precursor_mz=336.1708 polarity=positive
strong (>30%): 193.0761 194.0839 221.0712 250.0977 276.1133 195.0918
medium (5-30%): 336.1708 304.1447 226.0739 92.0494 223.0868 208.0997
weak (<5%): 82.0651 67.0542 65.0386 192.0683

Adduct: [M+H]+
Formula: C20H21N3O2
Fragments: 276.1133 C17H14N3O+; 250.0977 C15H12N3O+; 221.0712 C14H9N2O+; 194.0839 C13H10N2+; 193.0761 C13H9N2+
Smiles: COC1CCCN(C(=O)c2ccc(-n3cnc4ccccc43)cc2)C1
Instrument: Orbitrap ID-X
Collision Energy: 60% (normalized)
